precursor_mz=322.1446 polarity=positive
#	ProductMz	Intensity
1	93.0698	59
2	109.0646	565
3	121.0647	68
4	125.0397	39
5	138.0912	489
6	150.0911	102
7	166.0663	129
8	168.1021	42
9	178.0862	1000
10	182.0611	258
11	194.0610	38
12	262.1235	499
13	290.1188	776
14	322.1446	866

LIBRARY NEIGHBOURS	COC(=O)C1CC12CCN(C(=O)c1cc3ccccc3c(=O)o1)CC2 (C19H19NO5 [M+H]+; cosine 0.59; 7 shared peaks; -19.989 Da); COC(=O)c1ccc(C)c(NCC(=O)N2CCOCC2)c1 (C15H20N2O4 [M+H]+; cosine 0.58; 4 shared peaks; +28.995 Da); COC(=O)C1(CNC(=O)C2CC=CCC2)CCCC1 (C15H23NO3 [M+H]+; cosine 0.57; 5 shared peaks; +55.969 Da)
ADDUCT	[M+H]+
NEUTRAL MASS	321.1376
CANDIDATE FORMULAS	C13H19N7OS (+0.4 ppm), C17H20FNO4 (-1.0 ppm), C12H20F5NO3 (+3.1 ppm), C12H23F4NO2S (-3.9 ppm), C10H17F6N5 (-4.6 ppm); 21 CHNOPSFCl formulas within 5 ppm
FORMULA	C17H20FNO4
FRAGMENTS	290.1188 C16H17FNO3+, 262.1235 C15H17FNO2+, 182.0611 C9H9FNO2+, 178.0862 C10H12NO2+, 166.0663 C9H9FNO+, 150.0911 C9H12NO+, 138.0912 C8H12NO+, 109.0646 C7H9O+
NEUTRAL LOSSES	CH4O (methanol) to 290.1188
SMILES	COC(=O)C1CC12CCN(C(=O)COc1ccc(F)cc1)CC2
INSTRUMENT	Orbitrap ID-X
COLLISION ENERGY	20% (normalized)
